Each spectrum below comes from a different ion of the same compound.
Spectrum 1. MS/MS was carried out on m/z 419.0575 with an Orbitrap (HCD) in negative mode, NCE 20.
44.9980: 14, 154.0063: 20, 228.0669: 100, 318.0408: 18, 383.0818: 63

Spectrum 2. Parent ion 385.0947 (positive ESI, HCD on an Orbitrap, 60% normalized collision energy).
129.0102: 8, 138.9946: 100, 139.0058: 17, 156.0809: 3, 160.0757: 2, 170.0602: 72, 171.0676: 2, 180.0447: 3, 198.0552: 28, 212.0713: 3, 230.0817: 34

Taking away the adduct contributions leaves 384.0881 from 419.0575 as [M+Cl]-, 384.0874 from 385.0947 as [M+H]+.
What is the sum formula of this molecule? C20H17ClN2O4
Which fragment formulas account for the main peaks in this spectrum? from the [M+Cl]- precursor, 383.0818 C20H16ClN2O4-; 228.0669 C13H10NO3-; 154.0063 C7H5ClNO-; 44.9980 CHO2-
Name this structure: Rebamipide methyl ester
Inferred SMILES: COC(=O)C(Cc1cc(=O)[nH]c2ccccc12)NC(=O)c1ccc(Cl)cc1
